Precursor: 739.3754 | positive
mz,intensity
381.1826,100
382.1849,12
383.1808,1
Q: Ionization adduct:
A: [2M+Na]+
Q: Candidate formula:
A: C17H30N2O4S
Q: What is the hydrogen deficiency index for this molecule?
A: 4
Q: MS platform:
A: Bruker timsTOF Pro 2
Q: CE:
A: 40 eV
Q: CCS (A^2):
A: 263.0
